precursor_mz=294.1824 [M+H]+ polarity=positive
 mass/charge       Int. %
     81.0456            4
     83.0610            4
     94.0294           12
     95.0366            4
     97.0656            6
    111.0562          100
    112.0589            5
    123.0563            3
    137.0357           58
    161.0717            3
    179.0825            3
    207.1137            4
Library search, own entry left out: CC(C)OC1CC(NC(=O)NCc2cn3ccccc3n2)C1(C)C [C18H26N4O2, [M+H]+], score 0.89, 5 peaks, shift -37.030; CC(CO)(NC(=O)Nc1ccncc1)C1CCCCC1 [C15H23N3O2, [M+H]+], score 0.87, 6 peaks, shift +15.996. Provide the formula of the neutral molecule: C15H23N3O3. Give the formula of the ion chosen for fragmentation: C15H24N3O3+. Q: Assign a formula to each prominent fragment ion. 207.1137 C11H15N2O2+, 179.0825 C9H11N2O2+, 137.0357 C6H5N2O2+, 111.0562 C5H7N2O+, 97.0656 C6H9O+, 94.0294 C5H4NO+, 83.0610 C4H7N2+, 81.0456 C4H5N2+. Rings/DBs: 6. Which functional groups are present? amide, primary amine, pyridine. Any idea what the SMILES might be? CCCOc1cncc(NC(=O)C(N)C2CCOCC2)c1. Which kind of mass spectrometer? Bruker timsTOF Pro 2. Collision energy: 60 eV.
